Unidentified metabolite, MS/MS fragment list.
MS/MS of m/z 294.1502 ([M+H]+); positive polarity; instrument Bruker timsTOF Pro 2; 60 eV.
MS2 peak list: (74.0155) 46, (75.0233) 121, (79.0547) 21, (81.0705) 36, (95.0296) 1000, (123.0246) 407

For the [M+H]+ case the neutral comes to 294.1502 - 1.0073 = 293.1429 Da.
Of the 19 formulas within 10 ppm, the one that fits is C16H20FNO3 (+0.7 ppm, RDBE 7).
Main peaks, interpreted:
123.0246 C7H4FO+, loss of C9H17NO2
95.0296 C6H4F+, loss of C10H17NO3
81.0705 C6H9+, loss of C10H12FNO3
75.0233 C6H3+, loss of C10H18FNO3
74.0155 C6H2+, loss of C10H19FNO3
Cleaved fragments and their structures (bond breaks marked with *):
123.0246 *C(=O)c1cccc(F)c1
95.0296 *c1cccc(F)c1
81.0705 *C1(*)CCCCC1
75.0233 *c1cccc(*)c1
Compound: CCOC(=O)C1(NC(=O)c2cccc(F)c2)CCCCC1; Formula: C16H20FNO3
